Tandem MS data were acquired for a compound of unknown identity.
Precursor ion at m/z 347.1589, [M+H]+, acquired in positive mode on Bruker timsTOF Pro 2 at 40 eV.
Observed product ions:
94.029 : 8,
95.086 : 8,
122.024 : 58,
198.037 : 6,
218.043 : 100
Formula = C16H21F3N2O3
Groups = amide, alcohol, pyridine, trifluoromethyl
Smiles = CC(Oc1ncccc1C(=O)NCC1(CO)CCCC1)C(F)(F)F
